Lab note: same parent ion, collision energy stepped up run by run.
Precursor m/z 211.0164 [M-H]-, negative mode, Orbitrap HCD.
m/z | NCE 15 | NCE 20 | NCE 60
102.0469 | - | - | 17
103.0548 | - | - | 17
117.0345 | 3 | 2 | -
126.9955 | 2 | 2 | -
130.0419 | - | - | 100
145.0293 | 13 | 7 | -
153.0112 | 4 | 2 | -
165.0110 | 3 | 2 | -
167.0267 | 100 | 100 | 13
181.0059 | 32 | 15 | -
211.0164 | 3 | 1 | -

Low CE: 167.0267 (C9H8ClO-) most intense. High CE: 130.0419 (C9H6O-) most intense.
Fragment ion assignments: 181.0059 C9H6ClO2-; 167.0267 C9H8ClO-; 145.0293 C9H5O2-; 130.0419 C9H6O-; 103.0548 C8H7-; 102.0469 C8H6-
Elemental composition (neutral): C10H9ClO3
Structure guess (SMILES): O=C(O)C1CCOc2c(Cl)cccc21
